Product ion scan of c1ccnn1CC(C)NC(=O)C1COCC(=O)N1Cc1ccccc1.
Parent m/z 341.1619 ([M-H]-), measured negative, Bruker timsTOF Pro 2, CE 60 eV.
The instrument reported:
67.031 100 C3H3N2-
77.041 32 C6H5-
91.055 2 C7H7-
116.052 2 C8H6N-
132.082 10 C9H10N-
